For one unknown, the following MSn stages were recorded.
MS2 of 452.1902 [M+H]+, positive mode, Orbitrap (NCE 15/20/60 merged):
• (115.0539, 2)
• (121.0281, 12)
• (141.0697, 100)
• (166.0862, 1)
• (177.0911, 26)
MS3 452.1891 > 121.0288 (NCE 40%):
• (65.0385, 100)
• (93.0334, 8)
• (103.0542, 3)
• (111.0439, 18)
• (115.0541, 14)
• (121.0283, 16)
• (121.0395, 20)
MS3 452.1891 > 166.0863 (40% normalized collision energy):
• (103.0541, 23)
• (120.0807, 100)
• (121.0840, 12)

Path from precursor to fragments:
C26H30NO4S+ -(C19H25NO2S)-> C7H5O2+
Formula	C26H29NO4S
Smiles	CC(C)COc1ccc(C(=O)N(Cc2cccc3ccccc23)C2CCS(=O)(=O)C2)cc1
